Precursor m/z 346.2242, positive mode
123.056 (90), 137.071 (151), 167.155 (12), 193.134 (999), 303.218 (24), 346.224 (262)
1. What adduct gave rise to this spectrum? [M+H]+
2. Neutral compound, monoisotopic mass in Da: 345.2165
3. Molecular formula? C18H27N5O2
4. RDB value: 8
5. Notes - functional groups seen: amide; pyrazole
6. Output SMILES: CCc1c(C(=O)NCc2cc3n(n2)CCCO3)cnn1C(CC)CC
7. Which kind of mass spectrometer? Bruker timsTOF Pro 2
8. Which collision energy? 20 eV
9. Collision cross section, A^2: 190.6
